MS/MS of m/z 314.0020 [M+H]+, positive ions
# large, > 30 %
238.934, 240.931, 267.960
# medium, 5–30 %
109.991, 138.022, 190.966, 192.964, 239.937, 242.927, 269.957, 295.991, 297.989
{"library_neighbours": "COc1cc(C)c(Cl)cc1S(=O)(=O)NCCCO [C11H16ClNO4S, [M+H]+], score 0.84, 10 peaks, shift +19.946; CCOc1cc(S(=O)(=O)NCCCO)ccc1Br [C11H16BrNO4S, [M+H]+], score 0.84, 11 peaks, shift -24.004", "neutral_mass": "312.9942", "candidate_formulas": "C8H5FN7O2PS (0.0 ppm), C10H13Cl2NO4S (+1.6 ppm), C13H6ClF2NO4 (-2.0 ppm), C8H12Cl2F3NO2S (+9.4 ppm), C7H12ClF3NO3PS (+9.9 ppm); 74 CHNOPSFCl formulas within 10 ppm", "formula": "C10H13Cl2NO4S", "fragments": "295.991 C10H12Cl2NO3S+; 267.960 C8H8Cl2NO3S+; 238.934 C7H5Cl2O3S+; 138.022 C3H8NO3S+", "smiles": "COc1c(S(=O)(=O)NCCCO)ccc(Cl)c1Cl", "name": "3,4-dichloro-N-(3-hydroxypropyl)-2-methoxybenzene-1-sulfonamide", "instrument": "Bruker timsTOF Pro 2", "collision_energy": "20 eV", "ccs": "161.1"}
